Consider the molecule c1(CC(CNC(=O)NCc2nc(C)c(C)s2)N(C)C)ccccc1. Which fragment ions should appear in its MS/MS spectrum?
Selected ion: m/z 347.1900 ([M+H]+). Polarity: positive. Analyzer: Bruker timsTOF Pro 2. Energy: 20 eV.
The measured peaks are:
126.0380 : 25 (C6H8NS+); 143.0643 : 47 (C6H11N2S+); 162.1286 : 53 (C11H16N+); 169.0439 : 24 (C7H9N2OS+); 179.1549 : 101 (C11H19N2+); 205.1344 : 1000 (C12H17N2O+); 302.1330 : 51 (C16H20N3OS+); 347.1907 : 139 (C18H27N4OS+)
